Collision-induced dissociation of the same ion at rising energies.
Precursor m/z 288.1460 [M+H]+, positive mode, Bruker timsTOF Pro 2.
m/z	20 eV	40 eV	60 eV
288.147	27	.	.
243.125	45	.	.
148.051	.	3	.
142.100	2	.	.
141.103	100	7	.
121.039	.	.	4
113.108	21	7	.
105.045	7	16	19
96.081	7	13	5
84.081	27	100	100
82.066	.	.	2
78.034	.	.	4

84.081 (C5H10N+) becomes the base peak at high energy, while 141.103 (C7H13N2O+) holds that role at low energy.
Q: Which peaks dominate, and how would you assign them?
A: 243.125 C13H15N4O+; 141.103 C7H13N2O+; 113.108 C6H13N2+; 96.081 C6H10N+; 84.081 C5H10N+
Q: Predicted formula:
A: C14H17N5O2
Q: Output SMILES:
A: NC(=O)C1CCCCN1Cc1nc(-c2cccnc2)no1
Q: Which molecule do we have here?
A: 1-{[3-(pyridin-3-yl)-1,2,4-oxadiazol-5-yl]methyl}piperidine-2-carboxamide
